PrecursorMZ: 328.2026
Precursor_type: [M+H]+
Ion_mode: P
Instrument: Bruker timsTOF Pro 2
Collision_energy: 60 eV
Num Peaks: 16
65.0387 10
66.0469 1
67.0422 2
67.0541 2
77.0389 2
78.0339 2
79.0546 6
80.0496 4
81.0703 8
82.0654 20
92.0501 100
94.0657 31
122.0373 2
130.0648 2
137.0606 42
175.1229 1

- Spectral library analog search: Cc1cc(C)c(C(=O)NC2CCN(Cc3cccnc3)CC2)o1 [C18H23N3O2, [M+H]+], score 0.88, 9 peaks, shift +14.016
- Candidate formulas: C19H25N3O2 (+2.0 ppm), C18H30ClNO2 (-3.6 ppm), C11H29N5O4S (+4.0 ppm); 27 CHNOPSFCl formulas within 10 ppm
- Provide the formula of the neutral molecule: C19H25N3O2
- Ion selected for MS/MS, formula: C19H26N3O2+
- Identify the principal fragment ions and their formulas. 137.0606 C8H9O2+, 94.0657 C6H8N+, 92.0501 C6H6N+, 82.0654 C5H8N+, 65.0387 C5H5+
- Suggested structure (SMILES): O=C(NC1CCN(Cc2cccnc2)CC1)c1cc(C)c(CC)o1
- Which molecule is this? 5-ethyl-4-methyl-N-{1-[(pyridin-3-yl)methyl]piperidin-4-yl}furan-2-carboxamide
